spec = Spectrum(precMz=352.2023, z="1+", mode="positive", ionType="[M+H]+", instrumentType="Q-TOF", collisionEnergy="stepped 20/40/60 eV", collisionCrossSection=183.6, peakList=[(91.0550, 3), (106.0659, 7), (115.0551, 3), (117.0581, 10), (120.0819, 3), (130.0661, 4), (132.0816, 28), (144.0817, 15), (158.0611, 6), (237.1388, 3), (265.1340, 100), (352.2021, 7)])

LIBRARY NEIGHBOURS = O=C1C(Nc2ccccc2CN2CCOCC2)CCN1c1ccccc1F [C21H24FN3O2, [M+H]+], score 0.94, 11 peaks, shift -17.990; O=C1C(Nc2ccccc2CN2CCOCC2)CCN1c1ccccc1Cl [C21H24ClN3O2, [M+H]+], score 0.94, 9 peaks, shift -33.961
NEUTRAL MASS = 351.1947
FORMULA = C21H25N3O2
FRAGMENTS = 265.1340 C17H17N2O+, 144.0817 C10H10N+, 132.0816 C9H10N+
SMILES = c1ccc(CN2CCOCC2)c(NC2CCN(c3ccccc3)C2=O)c1
